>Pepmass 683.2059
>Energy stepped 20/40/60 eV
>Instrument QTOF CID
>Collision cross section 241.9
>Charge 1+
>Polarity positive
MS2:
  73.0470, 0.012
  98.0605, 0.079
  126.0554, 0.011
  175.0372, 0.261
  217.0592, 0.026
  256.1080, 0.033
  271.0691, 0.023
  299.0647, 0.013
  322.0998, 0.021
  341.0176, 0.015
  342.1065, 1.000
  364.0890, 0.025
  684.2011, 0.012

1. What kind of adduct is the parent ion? [2M+H]+
2. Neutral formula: C15H14F3N3O3
3. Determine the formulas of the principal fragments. 342.1065 C15H15F3N3O3+; 256.1080 C14H14N3O2+; 98.0605 C5H8NO+
4. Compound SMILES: O=C1CC(c2nc(Cc3ccc(OC(F)(F)F)cc3)no2)CN1C
